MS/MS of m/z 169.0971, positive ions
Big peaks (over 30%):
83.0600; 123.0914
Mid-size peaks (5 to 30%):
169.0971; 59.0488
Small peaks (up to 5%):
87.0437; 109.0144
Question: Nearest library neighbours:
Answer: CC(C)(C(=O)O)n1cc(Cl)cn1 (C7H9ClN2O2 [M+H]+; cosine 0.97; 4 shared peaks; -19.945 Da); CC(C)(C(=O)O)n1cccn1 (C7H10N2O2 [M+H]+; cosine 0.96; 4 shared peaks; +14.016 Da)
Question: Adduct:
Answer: [M+H]+
Question: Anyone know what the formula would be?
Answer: C8H12N2O2
Question: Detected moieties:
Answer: carboxylic acid, pyrazole
Question: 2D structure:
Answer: O=C(O)C(C)(C)n1ccc(C)n1
Question: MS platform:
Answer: Orbitrap ID-X
Question: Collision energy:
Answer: 30% (normalized)
